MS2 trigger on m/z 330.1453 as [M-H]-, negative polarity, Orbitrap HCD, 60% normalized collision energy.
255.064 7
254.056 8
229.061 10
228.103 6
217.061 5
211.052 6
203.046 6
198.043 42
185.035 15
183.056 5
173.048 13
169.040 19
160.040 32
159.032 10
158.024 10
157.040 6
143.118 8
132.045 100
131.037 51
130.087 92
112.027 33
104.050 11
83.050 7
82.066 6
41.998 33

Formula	C17H21N3O4
Fragments	198.043 C11H6N2O2-, 132.045 C8H6NO-, 131.037 C8H5NO-
Groups	amide; pyridine; furan
Smiles	CC(C)CC(NC(=O)c1ccc(-c2ccco2)[nH]c1=O)C(=O)NC
